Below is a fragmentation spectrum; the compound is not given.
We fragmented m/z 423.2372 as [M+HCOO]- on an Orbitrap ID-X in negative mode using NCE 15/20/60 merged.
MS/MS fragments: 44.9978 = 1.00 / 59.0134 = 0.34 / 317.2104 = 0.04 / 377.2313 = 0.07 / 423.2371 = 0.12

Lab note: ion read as [M+HCOO]-, so M = 423.2372 - 44.9982 = 378.2390 Da.
Candidate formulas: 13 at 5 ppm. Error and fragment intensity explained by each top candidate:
C16H27FN10 -3.8 ppm, 100%
C22H34O5 -4.3 ppm, 100%
C18H30F4N4 -4.4 ppm, 100%
Candidate C22H34O5 preferred (-4.3 ppm, RDBE 6); candidates such as C16H27FN10 achieve the same coverage only with more heteroatom kinds.
Consistent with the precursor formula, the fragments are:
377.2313 C22H33O5-, loss of formic acid from the adduct (CH2O2)
317.2104 C20H29O3-, loss of C3H6O4
59.0134 C2H3O2-, loss of C21H32O5; acetate or sugar cross-ring ion
44.9978 CHO2-, loss of C22H34O5
Candidate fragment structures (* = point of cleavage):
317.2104 *C1CC(C)C(O)(CCC2=CC(=O)OC2)C2(C)CCCC(C)(C)C12
59.0134 *OC(C)=O
Identified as vitexilactone (C22H34O5); SMILES: C1(C)CC(OC(C)=O)C2C(C)(C)CCCC2(C)C1(O)CCC1=CC(=O)OC1
NP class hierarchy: Terpenoids; Diterpenoids; Labdane diterpenoids
Most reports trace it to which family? Lamiaceae
